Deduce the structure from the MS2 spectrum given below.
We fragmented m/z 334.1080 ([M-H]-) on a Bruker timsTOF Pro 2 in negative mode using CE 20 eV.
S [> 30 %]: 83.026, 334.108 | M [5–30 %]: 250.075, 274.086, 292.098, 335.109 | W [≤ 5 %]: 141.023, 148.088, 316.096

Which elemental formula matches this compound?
C15H18ClN5O2
Proposed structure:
Cc1nc(C2(NC(=O)c3[nH]nc(C4CC4)c3Cl)CCCC2)no1
